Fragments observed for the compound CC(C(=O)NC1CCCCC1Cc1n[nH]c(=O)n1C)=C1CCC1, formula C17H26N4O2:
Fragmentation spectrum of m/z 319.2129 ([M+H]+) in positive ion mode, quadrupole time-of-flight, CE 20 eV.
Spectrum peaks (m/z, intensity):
# MZ|I(rel)|Ion
79.0551|5|C6H7+
81.0705|11|C6H9+
109.0655|100|C7H9O+
194.1296|15|C10H16N3O+
211.1559|11|C10H19N4O+
319.2133|82|C17H27N4O2+
